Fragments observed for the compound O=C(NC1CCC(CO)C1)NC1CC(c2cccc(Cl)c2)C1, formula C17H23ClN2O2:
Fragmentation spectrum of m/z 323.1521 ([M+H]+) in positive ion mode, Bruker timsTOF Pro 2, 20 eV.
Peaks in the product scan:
big peaks [>30%]:
116.108 [C6H14NO+]; 323.153 [C17H24ClN2O2+]
mid-size peaks [5-30%]:
225.079 [C11H14ClN2O+]; 81.071 [C6H9+]
small peaks [<5%]:
305.142 [C17H22ClN2O+]; 165.048 [C10H10Cl+]; 182.074 [C10H13ClN+]; 98.098 [C6H12N+]
Collision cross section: 179.6
